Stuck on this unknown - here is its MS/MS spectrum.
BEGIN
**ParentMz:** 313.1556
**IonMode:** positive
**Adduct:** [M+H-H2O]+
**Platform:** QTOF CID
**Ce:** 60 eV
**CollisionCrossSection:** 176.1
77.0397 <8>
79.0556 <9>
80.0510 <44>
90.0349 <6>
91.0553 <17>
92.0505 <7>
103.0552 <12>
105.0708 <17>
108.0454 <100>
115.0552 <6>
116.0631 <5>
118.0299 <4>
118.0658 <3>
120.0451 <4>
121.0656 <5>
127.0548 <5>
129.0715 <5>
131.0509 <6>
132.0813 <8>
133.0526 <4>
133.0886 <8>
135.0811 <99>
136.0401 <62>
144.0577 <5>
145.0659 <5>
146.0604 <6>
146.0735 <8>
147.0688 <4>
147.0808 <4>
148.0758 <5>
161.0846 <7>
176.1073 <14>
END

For [M+H-H2O]+ the neutral molecule weighs 313.1556 + 17.0033 = 330.1589.
Considering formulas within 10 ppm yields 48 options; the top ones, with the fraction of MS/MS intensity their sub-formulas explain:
C15H23FN2O5 -0.6 ppm, 99%
C11H22N8O2S +0.7 ppm, 100%
C18H22N2O4 +2.8 ppm, 100%
C12H23N6O3P +5.9 ppm, 100%
C11H19FN8O3 +7.5 ppm, 100%
Tied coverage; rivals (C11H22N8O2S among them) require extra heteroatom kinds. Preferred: C18H22N2O4, +2.8 ppm, RDBE 9.
Explaining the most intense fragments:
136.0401 C7H6NO2+, loss of C11H15NO
135.0811 C9H11O+, loss of C9H10N2O2
132.0813 C9H10N+, loss of C9H11NO3
108.0454 C6H6NO+, loss of C12H15NO2
105.0708 C8H9+, loss of C10H12N2O3
103.0552 C8H7+, loss of C10H14N2O3
91.0553 C7H7+, loss of C11H14N2O3; benzyl/tropylium
80.0510 C5H6N+, loss of C13H15NO3
79.0556 C6H7+, loss of C12H14N2O3
Observed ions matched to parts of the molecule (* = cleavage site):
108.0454 *C(=O)N1CCCCC1*
91.0553 *Cc1ccccc1*
80.0510 *C1CCCCN1*
79.0556 *c1ccccc1*
Spectrum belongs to 3-{1-[2-(1-oxo-2,3-dihydro-1H-isoindol-2-yl)acetyl]piperidin-2-yl}propanoic acid (C18H22N2O4); structure given as O=C(O)CCC1CCCCN1C(=O)CN1Cc2ccccc2C1=O.
